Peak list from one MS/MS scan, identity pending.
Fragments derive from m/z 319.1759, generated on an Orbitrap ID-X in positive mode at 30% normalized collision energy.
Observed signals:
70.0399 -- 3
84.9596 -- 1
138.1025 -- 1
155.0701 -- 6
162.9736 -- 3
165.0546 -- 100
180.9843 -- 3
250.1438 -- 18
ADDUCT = [M+H]+
FORMULA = C16H22N4O3
RDBE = 8
SMILES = COc1cc(OC)cc(C(=O)NC(Cn2nccn2)C(C)C)c1
